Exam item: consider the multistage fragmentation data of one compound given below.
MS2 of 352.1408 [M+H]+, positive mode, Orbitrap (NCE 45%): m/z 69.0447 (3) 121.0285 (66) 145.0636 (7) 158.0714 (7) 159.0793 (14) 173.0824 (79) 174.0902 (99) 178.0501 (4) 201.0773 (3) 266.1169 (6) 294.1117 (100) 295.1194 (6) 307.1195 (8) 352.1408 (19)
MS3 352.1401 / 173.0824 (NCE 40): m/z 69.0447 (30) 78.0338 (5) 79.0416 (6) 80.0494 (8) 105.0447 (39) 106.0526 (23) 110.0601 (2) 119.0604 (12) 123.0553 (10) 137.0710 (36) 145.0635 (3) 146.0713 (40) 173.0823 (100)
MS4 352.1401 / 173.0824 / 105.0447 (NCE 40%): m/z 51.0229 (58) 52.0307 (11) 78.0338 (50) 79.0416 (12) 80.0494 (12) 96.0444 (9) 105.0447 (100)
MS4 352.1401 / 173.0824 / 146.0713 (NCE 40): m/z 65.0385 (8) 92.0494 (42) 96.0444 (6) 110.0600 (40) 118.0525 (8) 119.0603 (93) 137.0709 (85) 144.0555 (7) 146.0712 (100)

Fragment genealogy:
C18H18N5O3+, minus C9H9NO3 gives C9H9N4+, minus C3H4N2 gives C6H5N2+
C18H18N5O3+, minus C9H9NO3 gives C9H9N4+, minus CHN gives C8H8N3+
formula	C18H17N5O3
smiles	NC(=O)COc1ccc(C(=O)NCc2ccnc(-n3ccnc3)c2)cc1
